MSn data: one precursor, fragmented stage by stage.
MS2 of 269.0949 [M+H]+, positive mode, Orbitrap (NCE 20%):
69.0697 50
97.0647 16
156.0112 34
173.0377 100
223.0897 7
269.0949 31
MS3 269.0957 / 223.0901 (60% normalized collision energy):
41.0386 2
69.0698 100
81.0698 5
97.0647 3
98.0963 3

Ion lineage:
C12H17N2O3S+, minus CH2O2 gives C11H15N2OS+
- What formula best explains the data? C12H16N2O3S
- Enter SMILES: C(C(=O)O)c1csc(CNC(=O)C2CCCC2)n1
